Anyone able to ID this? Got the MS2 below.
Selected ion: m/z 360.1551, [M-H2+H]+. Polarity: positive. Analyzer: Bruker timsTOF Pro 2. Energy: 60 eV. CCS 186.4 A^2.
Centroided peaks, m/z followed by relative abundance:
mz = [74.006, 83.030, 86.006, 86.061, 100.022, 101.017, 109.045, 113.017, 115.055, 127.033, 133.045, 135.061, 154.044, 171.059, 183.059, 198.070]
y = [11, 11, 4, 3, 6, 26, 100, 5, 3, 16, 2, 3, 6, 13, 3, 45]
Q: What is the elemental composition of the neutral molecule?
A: C19H24FN3OS
Q: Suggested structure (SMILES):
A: Fc1cccc(CC2(NCc3cnc(N4CCOCC4)s3)CCC2)c1
Q: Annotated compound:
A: 1-[(3-fluorophenyl)methyl]-N-{[2-(morpholin-4-yl)-1,3-thiazol-5-yl]methyl}cyclobutan-1-amine
